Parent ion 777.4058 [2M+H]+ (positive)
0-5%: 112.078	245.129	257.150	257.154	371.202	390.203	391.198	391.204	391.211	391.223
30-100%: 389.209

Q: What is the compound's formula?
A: C21H28N2O5
Q: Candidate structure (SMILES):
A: C1C(CC(=O)O)OCCN1C(=O)C1CCN(C(=O)CCc2ccccc2)CC1
Q: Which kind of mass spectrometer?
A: Bruker timsTOF Pro 2
Q: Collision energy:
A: 40 eV
Q: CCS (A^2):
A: 279.6
